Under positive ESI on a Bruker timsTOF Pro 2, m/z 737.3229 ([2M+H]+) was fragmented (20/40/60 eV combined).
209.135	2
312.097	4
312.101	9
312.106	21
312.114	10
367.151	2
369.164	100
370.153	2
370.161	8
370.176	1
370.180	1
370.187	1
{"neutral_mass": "368.1572", "formula": "C16H19F3N6O"}
